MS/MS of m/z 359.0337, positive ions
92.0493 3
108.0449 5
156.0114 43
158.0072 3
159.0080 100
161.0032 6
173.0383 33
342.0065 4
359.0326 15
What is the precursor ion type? [M+H]+
What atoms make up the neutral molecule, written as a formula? C14H12F2N2O3S2
Translate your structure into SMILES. NS(=O)(=O)c1ccc(NC(=O)CSc2ccc(F)cc2F)cc1
Instrument: Bruker timsTOF Pro 2
Which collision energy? 20 eV
CCS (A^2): 183.6
